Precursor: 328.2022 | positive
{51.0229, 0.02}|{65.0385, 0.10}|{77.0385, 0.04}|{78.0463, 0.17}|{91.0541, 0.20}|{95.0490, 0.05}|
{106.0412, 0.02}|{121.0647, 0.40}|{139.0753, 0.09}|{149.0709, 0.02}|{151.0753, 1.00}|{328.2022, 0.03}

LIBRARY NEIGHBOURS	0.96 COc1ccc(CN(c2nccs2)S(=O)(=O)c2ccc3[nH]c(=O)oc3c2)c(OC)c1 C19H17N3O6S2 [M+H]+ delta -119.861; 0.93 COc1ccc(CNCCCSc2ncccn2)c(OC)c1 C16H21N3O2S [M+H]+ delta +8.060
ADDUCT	[M+H]+
FORMULA	C19H25N3O2
RDBE	9
SMILES	COc1ccc(CN2CCN(Cc3ccncc3)CC2)c(OC)c1
INSTRUMENT	Orbitrap ID-X, MSn scans merged into one pseudo-MS2
COLLISION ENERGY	stepped or merged NCE 15/20/40/60
